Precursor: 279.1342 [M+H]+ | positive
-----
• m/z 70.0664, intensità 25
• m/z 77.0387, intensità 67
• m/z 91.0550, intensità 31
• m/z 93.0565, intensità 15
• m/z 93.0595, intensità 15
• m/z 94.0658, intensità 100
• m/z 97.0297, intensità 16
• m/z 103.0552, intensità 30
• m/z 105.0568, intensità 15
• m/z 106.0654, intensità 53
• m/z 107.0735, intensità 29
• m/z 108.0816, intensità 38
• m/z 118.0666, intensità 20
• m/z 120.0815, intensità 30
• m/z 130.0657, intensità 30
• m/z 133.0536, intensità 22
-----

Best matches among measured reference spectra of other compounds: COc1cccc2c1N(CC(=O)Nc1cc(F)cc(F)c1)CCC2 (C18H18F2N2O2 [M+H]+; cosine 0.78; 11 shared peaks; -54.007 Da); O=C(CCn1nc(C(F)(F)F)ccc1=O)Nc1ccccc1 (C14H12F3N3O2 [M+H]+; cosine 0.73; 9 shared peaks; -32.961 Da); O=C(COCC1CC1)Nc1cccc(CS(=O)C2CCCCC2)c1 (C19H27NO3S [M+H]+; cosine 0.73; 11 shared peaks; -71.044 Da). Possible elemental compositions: C14H18N2O4 (+1.0 ppm), C15H14N6 (-3.9 ppm), C13H23ClO4 (-5.6 ppm), C9H18F4N2O3 (+5.6 ppm), C12H23FN2S2 (-6.3 ppm); 19 CHNOPSFCl formulas within 10 ppm. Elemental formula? C14H18N2O4. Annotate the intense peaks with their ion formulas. 133.0536 C8H7NO+, 130.0657 C9H8N+, 120.0815 C8H10N+, 118.0666 C8H8N+, 97.0297 C5H5O2+, 94.0658 C6H8N+, 93.0595 C6H7N+, 70.0664 C4H8N+. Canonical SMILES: O=C(CN(Cc1cc(=O)c(O)co1)C1CC1)NC1CC1. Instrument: Bruker timsTOF Pro 2. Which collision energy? 60 eV. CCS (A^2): 165.4.
